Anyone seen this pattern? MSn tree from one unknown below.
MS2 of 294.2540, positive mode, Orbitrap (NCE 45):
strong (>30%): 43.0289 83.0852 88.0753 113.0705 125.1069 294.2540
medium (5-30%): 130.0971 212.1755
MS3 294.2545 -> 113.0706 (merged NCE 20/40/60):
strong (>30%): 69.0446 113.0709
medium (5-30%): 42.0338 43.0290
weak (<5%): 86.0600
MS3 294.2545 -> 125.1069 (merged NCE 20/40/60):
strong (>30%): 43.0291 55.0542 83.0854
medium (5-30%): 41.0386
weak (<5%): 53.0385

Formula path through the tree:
C17H32N3O+ -(C12H23N)-> C5H9N2O+
C17H32N3O+ -(C10H19NO)-> C7H13N2+
Q: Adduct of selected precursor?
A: [M+H]+
Q: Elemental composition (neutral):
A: C17H31N3O
Q: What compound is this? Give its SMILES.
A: C1CCC(N=C(NC2CCCCC2)N2CCOCC2)CC1
